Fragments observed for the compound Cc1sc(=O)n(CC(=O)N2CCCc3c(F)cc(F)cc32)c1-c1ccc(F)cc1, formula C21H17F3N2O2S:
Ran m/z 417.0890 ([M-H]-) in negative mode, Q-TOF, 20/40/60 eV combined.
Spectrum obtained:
         质荷比         相对强度
-------------------------
     109.013           12
     114.034            7
     164.033           40
     168.055           14
     168.062          100
     186.035           59
     192.030           11
     192.033           11
     220.025           31
     248.019           68
     249.105            5
CCS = 192.1
